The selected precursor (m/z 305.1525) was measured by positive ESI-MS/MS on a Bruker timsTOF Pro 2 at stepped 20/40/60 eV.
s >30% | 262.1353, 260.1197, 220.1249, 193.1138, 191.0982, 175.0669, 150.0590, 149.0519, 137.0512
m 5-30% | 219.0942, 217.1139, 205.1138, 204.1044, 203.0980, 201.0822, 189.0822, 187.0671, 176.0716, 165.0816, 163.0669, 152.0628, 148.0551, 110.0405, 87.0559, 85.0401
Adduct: [M+H]+
Formula: C14H17FN6O
Smiles: O=C(Cn1cnnn1)Nc1cc(F)ccc1N1CCCCC1
Name: N-[5-fluoro-2-(piperidin-1-yl)phenyl]-2-(1H-1,2,3,4-tetrazol-1-yl)acetamide
